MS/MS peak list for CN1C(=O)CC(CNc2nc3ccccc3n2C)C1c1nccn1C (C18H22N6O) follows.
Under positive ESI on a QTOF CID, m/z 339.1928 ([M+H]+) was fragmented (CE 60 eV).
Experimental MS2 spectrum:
m/z:186.103 | I:0.140
m/z:174.067 | I:0.078
m/z:160.087 | I:1.000
m/z:148.087 | I:0.403
m/z:132.069 | I:0.345
m/z:131.061 | I:0.160
m/z:121.077 | I:0.387
m/z:119.061 | I:0.330
m/z:118.053 | I:0.059
m/z:110.061 | I:0.448
m/z:107.061 | I:0.049
m/z:92.050 | I:0.063
m/z:83.062 | I:0.186
m/z:82.066 | I:0.205
CCS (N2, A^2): 182.3
